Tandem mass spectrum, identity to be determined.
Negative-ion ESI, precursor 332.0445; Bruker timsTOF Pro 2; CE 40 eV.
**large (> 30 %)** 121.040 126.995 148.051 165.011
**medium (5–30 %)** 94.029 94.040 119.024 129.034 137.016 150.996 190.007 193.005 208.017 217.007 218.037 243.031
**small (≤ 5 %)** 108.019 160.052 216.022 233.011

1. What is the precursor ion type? [M-H]-
2. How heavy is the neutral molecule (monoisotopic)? 333.0516
3. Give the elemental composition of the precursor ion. C15H11ClN3O4-
4. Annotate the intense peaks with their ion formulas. 208.017 C10H7ClNO2-, 193.005 C10H6ClO2-, 165.011 C9H6ClO-, 150.996 C8H4ClO-, 148.051 C7H6N3O-, 126.995 C6H4ClO-, 119.024 C6H3N2O-, 94.029 C5H4NO-
5. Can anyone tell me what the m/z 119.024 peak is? C6H3N2O-
6. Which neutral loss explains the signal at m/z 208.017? C5H4N2O2
7. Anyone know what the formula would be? C15H12ClN3O4
8. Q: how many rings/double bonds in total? 11
9. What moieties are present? carboxylic acid, amide, benzene ring, pyrazole, aryl chloride
10. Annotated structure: O=C(O)Cn1ccc(NC(=O)C2=Cc3cc(Cl)ccc3OC2)n1
